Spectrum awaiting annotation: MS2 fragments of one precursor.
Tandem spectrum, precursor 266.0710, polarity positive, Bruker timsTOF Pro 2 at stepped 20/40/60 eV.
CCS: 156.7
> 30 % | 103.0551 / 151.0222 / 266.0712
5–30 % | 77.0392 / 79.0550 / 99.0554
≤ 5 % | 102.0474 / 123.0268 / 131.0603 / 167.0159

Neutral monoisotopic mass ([M+H-NH3]+): 266.0710 + 16.0193 = 282.0903 Da
Elemental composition C10H14N6O2S (+1.3 ppm, RDBE 7), picked from 37 formulas within 10 ppm.
Assign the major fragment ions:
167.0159 C8H7O2S+, loss of C2H5N5
151.0222 C8H7OS+, loss of C2H5N5O
123.0268 C7H7S+, loss of C3H5N5O2
103.0551 C8H7+, loss of C2H5N5O2S
102.0474 C8H6+, loss of C2H6N5O2S
79.0550 C6H7+, loss of C4H5N5O2S
77.0392 C6H5+, loss of C4H7N5O2S; phenyl
Which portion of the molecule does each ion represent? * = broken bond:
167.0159 *C(C)c1ccc(S(*)(=O)=O)cc1
103.0551 *c1ccc(C(*)C)cc1
102.0474 *c1ccc(C(*)C)cc1
79.0550 *c1ccc(*)cc1
These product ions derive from CC(N)c1ccc(S(=O)(=O)Nc2nnn(C)n2)cc1, molecular formula C10H14N6O2S.
